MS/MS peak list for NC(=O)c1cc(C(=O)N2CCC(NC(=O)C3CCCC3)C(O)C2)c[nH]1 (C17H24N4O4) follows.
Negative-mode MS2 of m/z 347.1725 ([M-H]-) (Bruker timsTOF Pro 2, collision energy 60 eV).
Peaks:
tall (over 30%): m/z 112.077 [C6H10NO-]
medium (5 to 30%): m/z 96.046 [C5H6NO-], 113.073 [C5H9N2O-], 180.101 [C10H14NO2-], 209.131 [C11H17N2O2-]
short (up to 5%): m/z 91.030 [C5H3N2-], 111.080 [C7H11O-], 138.091 [C8H12NO-]
